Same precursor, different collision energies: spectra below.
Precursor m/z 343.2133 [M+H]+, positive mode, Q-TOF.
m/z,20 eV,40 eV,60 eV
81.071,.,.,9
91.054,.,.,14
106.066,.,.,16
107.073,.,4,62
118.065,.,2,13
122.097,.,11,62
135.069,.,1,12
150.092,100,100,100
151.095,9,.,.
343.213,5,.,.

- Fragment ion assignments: 150.092 C9H12NO+, 122.097 C8H12N+, 118.065 C8H8N+, 107.073 C7H9N+, 106.066 C7H8N+, 91.054 C7H7+
- MolecularFormula: C19H26N4O2
- Predicted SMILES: COc1cc(C)c(CN2CC3CCCC3(c3nnc(C)o3)C2)c(C)n1
